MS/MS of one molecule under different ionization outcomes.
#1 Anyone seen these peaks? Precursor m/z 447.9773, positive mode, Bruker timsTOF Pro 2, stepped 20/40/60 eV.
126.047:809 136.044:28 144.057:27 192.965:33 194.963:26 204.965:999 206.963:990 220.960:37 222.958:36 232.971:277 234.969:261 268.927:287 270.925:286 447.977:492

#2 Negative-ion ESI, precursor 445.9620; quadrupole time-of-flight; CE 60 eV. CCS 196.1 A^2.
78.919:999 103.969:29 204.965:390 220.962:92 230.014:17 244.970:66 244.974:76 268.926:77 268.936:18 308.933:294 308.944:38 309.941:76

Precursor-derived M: 446.9700 from 447.9773 as [M+H]+, 446.9693 from 445.9620 as [M-H]-.
Question: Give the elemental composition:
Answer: C18H11BrFN3O3S
Question: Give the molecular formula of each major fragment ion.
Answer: from the [M-H]- precursor, 78.919 Br-
Question: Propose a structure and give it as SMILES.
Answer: c1c(S(=O)(=O)Nc2nnc(-c3ccc(F)cc3)o2)ccc2cc(Br)ccc12
